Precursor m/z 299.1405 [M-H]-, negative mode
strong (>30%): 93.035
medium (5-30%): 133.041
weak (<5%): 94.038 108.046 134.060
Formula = C17H20N2O3
Name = 6-methyl-4-oxo-N-(3-phenoxybutan-2-yl)-1,4-dihydropyridine-3-carboxamide
Smiles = c1c(C)[nH]cc(C(=O)NC(C)C(C)Oc2ccccc2)c1=O
Instrument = Bruker timsTOF Pro 2
Collision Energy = 60 eV
Ccs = 178.2
